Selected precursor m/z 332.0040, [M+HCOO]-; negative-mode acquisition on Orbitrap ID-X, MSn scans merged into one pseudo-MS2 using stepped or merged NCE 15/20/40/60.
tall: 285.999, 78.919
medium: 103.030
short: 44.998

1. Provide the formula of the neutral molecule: C13H10BrN3
2. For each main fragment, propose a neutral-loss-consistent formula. 285.999 C13H9BrN3-; 103.030 C6H3N2-; 78.919 Br-
3. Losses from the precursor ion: CH2O2 (formic acid from the adduct) to 285.999
4. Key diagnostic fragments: 78.919 = bromide
5. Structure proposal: c1nc(C#N)ccc1NCc1cccc(Br)c1
